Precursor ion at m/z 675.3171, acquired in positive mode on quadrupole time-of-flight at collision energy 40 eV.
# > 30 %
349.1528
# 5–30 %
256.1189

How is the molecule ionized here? [2M+Na]+
Formula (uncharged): C19H22N2O3
Translate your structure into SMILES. CN(C)C(=O)CN(C)C(=O)c1ccc(COc2ccccc2)cc1
Can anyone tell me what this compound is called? N,N-dimethyl-2-{N-methyl-1-[4-(phenoxymethyl)phenyl]formamido}acetamide
